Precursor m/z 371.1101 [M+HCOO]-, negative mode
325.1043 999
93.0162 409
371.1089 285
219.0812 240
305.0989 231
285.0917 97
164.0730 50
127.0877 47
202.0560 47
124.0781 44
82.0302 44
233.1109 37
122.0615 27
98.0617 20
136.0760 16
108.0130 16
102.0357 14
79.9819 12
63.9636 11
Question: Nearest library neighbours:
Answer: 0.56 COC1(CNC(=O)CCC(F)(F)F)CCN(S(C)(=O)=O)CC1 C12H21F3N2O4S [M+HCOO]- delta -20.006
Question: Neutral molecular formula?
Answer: C12H20F2N2O4S
Question: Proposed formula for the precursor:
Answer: C13H21F2N2O6S-
Question: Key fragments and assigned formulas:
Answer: 325.1043 C12H19F2N2O4S-; 285.0917 C12H17N2O4S-; 219.0812 C8H15N2O3S-; 127.0877 C6H11N2O-; 93.0162 C3H3F2O-
Question: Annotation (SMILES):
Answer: CCS(=O)(=O)N1CCCC(C(=O)N2CC(O)(C(F)F)C2)C1
Question: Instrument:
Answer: Bruker timsTOF Pro 2
Question: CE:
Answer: stepped 20/40/60 eV
Question: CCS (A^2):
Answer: 176.7
